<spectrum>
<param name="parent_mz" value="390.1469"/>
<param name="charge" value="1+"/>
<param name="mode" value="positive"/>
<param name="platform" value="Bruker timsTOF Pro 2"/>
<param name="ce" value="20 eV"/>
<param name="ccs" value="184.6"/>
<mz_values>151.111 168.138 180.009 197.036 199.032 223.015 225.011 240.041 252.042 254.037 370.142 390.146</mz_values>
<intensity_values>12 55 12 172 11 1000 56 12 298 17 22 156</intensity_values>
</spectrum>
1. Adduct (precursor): [M+H]+
2. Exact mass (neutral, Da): 389.1385
3. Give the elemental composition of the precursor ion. C17H23F3N3O2S+
4. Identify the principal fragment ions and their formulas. 252.042 C8H9F3N3OS+; 223.015 C7H6F3N2OS+; 197.036 C6H8F3N2S+
5. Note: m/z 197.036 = C6H8F3N2S+
6. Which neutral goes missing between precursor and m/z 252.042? C9H14O
7. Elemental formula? C17H22F3N3O2S
8. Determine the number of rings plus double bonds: 7
9. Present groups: urea, thiazole, trifluoromethyl
10. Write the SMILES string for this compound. Cc1csc(C(NC(=O)N2CC3(CCOCC3)C2C2CC2)C(F)(F)F)n1
